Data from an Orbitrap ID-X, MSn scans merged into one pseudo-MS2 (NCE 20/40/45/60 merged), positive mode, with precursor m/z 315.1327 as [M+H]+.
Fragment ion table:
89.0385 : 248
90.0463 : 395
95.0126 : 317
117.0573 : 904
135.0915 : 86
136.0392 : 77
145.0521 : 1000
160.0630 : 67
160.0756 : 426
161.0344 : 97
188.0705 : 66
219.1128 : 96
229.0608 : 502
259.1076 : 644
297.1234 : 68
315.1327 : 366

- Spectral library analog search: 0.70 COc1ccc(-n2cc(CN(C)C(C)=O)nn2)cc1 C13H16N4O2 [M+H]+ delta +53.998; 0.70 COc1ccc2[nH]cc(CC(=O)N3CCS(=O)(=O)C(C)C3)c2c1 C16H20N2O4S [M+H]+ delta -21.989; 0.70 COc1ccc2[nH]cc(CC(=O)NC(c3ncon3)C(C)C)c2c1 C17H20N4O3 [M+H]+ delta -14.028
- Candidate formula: C17H18N2O4
- Fragment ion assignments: 259.1076 C14H15N2O3+; 229.0608 C12H9N2O3+; 160.0756 C10H10NO+; 145.0521 C9H7NO+; 117.0573 C8H7N+; 95.0126 C5H3O2+; 90.0463 C7H6+; 89.0385 C7H5+
- Note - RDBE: 10
- Which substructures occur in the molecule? amide; lactam; methoxy; benzene ring; furan
- Annotated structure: COc1ccc(NC(=O)c2ccco2)cc1N1CCCCC1=O
